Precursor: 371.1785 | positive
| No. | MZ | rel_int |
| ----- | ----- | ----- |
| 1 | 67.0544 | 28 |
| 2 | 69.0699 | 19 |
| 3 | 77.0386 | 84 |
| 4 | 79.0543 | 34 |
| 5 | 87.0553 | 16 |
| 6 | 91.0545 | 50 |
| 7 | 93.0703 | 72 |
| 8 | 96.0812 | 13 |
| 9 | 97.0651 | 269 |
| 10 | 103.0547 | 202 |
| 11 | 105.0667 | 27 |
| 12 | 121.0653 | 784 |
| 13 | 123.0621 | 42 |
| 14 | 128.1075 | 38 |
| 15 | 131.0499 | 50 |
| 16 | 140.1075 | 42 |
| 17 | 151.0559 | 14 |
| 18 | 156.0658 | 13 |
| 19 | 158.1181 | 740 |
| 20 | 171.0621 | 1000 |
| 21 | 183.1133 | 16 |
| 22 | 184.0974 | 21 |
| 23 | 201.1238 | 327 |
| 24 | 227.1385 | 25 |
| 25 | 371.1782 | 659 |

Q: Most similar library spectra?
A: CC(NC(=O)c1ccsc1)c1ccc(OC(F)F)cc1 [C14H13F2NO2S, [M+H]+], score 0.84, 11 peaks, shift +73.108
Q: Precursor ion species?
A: [M+H]+
Q: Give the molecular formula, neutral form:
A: C18H24F2N2O4
Q: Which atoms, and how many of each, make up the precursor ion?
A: C18H25F2N2O4+
Q: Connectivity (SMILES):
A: c1cc(C(C)NC(=O)N2CCOC3(CCOCC3)C2)ccc1OC(F)F
Q: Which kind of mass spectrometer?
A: Bruker timsTOF Pro 2
Q: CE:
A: stepped 20/40/60 eV
Q: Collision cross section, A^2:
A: 189.1
